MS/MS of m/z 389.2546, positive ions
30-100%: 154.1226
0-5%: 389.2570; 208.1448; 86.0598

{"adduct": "[M+H]+", "formula": "C21H32N4O3", "precursor_ion": "C21H33N4O3+", "name": "3-({1-[4-(cyclobutylmethyl)morpholine-3-carbonyl]pyrrolidin-3-yl}oxy)-N,N-dimethylpyridin-2-amine", "smiles": "CN(C)c1ncccc1OC1CCN(C(=O)C2COCCN2CC2CCC2)C1", "instrument": "Orbitrap ID-X", "collision_energy": "30% (normalized)"}
